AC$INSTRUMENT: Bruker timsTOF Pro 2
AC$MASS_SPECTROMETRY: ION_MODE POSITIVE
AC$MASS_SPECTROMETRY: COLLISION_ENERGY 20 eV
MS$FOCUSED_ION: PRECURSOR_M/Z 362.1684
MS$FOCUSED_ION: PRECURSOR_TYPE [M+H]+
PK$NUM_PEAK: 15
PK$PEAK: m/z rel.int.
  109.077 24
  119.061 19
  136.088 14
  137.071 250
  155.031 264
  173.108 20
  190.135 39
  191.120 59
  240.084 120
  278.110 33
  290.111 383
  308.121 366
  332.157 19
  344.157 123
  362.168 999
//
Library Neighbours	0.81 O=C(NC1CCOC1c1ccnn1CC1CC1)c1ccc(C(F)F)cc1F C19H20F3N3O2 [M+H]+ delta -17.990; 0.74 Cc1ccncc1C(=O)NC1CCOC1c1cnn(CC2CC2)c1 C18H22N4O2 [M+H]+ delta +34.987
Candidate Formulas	C14H27N5O2S2 (+1.4 ppm), C19H21F2N3O2 (+2.6 ppm), C13H23F4N3O4 (-3.7 ppm); 67 CHNOPSFCl formulas within 10 ppm
Formula	C19H21F2N3O2
Smiles	Cc1ccc(F)c(C(=O)NC2CCOC2c2ccnn2CC2CC2)c1F
